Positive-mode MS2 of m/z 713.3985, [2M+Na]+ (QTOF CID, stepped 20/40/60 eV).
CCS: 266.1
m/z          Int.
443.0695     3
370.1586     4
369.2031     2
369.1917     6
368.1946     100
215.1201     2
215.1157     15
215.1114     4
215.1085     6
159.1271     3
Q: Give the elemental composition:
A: C19H27N3O3
Q: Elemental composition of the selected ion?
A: C38H54N6NaO6+
Q: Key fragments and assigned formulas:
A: 368.1946 C19H27N3NaO3+; 215.1157 C11H16N2NaO+
Q: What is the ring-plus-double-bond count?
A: 8
Q: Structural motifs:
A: aniline nitrogen, urea, benzene ring, morpholine
Q: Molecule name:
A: 3-(2-cyclopropyloxolan-3-yl)-1-{[2-(morpholin-4-yl)phenyl]methyl}urea
Q: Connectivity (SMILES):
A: c1(CNC(=O)NC2CCOC2C2CC2)ccccc1N1CCOCC1
